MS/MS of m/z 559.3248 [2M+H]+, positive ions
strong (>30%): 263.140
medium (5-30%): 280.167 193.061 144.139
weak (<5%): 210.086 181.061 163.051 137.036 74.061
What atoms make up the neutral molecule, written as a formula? C14H21N3O3. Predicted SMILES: CC(C)(C)C1CN(C(=O)c2ccc(C(N)=O)[nH]2)CCO1. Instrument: Bruker timsTOF Pro 2. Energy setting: 40 eV. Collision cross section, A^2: 239.4.
